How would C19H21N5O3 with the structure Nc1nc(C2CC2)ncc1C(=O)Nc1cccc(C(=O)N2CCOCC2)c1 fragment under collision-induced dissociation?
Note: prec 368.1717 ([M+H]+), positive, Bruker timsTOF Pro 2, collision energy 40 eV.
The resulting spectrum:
83.061 23 / 95.025 80 / 107.061 47 = C6H7N2+ / 117.046 23 = C7H5N2+ / 120.045 140 = C7H6NO+
133.064 29 / 134.072 673 = C7H8N3+ / 162.067 1000 = C8H8N3O+ / 196.052 30 = C11H6N3O+ / 197.035 42
214.062 158 / 253.109 69 = C14H13N4O+ / 281.104 329 = C15H13N4O2+ / 283.120 82 = C15H15N4O2+ / 350.163 45 = C19H20N5O2+
